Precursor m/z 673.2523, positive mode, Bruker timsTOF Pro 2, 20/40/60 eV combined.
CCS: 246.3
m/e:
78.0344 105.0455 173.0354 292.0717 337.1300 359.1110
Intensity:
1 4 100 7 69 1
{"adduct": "[2M+H]+", "formula": "C18H16N4O3", "smiles": "CN(C)C(=O)c1cccc(NC(=O)c2cnc3ccccn3c2=O)c1"}
